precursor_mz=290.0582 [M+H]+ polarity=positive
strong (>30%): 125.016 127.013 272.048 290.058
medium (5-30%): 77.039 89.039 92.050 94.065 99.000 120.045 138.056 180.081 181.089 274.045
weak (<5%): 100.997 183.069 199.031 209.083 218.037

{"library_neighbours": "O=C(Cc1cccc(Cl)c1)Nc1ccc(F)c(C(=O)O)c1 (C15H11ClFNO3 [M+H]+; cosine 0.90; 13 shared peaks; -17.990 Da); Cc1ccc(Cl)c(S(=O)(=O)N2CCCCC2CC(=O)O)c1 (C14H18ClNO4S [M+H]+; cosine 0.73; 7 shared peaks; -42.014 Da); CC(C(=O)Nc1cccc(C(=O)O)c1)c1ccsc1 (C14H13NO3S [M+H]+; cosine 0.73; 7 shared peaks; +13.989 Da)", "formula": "C15H12ClNO3", "fragments": "272.048 C15H11ClNO2+, 181.089 C13H11N+, 180.081 C13H10N+, 138.056 C7H8NO2+, 125.016 C7H6Cl+, 94.065 C6H8N+, 89.039 C7H5+, 77.039 C6H5+", "diagnostic_ions": "125.016 = chlorobenzyl, 77.039 = phenyl", "smiles": "O=C(Cc1ccccc1Cl)Nc1cccc(C(=O)O)c1", "instrument": "Bruker timsTOF Pro 2", "collision_energy": "20/40/60 eV combined", "ccs": "165.9"}
